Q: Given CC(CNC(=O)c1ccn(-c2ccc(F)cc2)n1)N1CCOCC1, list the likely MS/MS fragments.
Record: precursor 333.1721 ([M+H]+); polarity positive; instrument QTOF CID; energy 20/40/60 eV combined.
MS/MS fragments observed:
- >30%: 189.0471 246.1043 333.1726
- 5-30%: 134.0407
- <5%: 128.1076 141.0454 160.0440 161.0512 188.0626
